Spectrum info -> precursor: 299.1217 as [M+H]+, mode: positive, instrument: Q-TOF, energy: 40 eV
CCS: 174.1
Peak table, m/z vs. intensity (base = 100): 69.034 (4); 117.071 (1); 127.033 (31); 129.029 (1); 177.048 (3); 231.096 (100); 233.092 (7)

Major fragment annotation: 231.096 C13H15N2S+, 127.033 C5H7N2S+, 69.034 C4H5O+. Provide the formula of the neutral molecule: C17H18N2OS. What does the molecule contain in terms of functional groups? amide, benzene ring, thiazole. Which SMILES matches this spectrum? O=C(Nc1nc2c(s1)CC(c1ccccc1)CC2)C1CC1.
